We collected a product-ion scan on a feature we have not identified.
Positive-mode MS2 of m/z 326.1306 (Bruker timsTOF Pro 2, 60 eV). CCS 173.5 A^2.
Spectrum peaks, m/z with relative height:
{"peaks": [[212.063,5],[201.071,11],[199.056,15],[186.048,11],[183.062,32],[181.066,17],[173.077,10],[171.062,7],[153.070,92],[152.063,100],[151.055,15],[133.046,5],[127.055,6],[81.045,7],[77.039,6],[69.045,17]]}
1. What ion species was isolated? [M+H]+
2. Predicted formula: C18H16FN3O2
3. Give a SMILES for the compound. O=C(Cn1ccnc1)NCc1ccccc1Oc1ccccc1F
4. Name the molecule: N-{[2-(2-fluorophenoxy)phenyl]methyl}-2-(1H-imidazol-1-yl)acetamide
